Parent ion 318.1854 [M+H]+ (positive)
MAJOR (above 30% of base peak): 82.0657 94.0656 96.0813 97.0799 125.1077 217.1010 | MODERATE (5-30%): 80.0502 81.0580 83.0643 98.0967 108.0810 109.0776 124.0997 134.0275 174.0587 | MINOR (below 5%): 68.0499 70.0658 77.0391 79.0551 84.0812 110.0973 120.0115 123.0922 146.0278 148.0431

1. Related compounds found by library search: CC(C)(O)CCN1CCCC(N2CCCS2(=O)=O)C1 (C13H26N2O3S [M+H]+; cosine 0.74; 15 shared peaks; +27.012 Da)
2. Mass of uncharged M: 317.1773
3. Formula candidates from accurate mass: C14H27N3O3S (+2.6 ppm), C11H26ClF2N5O (-4.0 ppm), C16H28ClNO3 (+7.4 ppm), C9H25F2N7OS (-8.9 ppm), C14H24FN3O4 (+9.6 ppm); 20 CHNOPSFCl formulas within 10 ppm
4. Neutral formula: C14H27N3O3S
5. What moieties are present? amide, tertiary amine, sulfonamide, pyrrolidine
6. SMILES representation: CCN(CC)C(=O)C(C)N1CCC(N2CCCS2(=O)=O)C1
7. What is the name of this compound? 2-[3-(1,1-dioxo-1lambda6,2-thiazolidin-2-yl)pyrrolidin-1-yl]-N,N-diethylpropanamide
8. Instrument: Bruker timsTOF Pro 2
9. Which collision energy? 60 eV
10. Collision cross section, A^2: 172.0
